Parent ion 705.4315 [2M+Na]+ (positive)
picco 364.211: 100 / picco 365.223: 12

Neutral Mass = 341.2216
Formula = C19H27N5O
Rdbe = 9
Instrument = Bruker timsTOF Pro 2
Collision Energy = 60 eV
Ccs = 270.0
